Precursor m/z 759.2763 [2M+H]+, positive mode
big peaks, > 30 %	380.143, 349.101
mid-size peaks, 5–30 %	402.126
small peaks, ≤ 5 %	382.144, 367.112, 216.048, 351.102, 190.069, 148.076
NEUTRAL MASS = 379.1354
FORMULA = C21H21N3O2S
SMILES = CNC(=O)c1cccc(CNC(=O)c2sc(Cc3ccccc3)nc2C)c1
INSTRUMENT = Bruker timsTOF Pro 2
COLLISION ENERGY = 20/40/60 eV combined
CCS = 261.0
